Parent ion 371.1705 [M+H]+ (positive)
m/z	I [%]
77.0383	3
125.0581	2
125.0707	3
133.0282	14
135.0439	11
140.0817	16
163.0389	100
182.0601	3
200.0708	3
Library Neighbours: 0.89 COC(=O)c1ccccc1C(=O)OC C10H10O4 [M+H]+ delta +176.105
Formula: C19H22N4O4
Fragments: 182.0601 C12H8NO+, 163.0389 C9H7O3+, 140.0817 C6H10N3O+, 135.0439 C8H7O2+, 133.0282 C8H5O2+
Smiles: COC(=O)c1ccccc1C(=O)N1CCC(Oc2ccc(N(C)C)nn2)C1
Instrument: Orbitrap ID-X
Collision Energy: NCE 60
